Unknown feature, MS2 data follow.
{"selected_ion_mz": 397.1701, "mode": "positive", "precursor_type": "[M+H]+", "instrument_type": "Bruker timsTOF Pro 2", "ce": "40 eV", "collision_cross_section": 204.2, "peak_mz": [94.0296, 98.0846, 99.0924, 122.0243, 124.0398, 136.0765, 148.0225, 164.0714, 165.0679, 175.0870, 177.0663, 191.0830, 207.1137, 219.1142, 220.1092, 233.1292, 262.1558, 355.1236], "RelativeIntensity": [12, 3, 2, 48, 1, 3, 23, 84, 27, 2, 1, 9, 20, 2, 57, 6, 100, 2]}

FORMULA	C21H24N4O2S
NAME	2-({4-[5-(propan-2-yloxy)pyridine-3-carbonyl]piperazin-1-yl}methyl)-1,3-benzothiazole
SMILES	CC(C)Oc1cncc(C(=O)N2CCN(Cc3nc4ccccc4s3)CC2)c1
